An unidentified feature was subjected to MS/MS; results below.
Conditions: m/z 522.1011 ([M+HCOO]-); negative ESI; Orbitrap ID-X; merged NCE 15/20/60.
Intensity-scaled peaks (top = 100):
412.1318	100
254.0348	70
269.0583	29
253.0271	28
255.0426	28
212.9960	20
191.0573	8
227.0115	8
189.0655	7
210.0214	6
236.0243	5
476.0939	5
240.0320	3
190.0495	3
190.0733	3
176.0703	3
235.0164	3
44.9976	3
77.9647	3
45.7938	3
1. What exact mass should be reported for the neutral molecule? 477.1028
2. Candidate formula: C21H23N3O6S2
3. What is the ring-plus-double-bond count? 12
4. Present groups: lactam, methoxy, sulfonamide, benzene ring, indole
5. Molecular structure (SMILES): C1C(C)C(=O)N(c2ccc(OC)c(S(=O)(=O)NCCc3c[nH]c4ccccc34)c2)S1(=O)=O
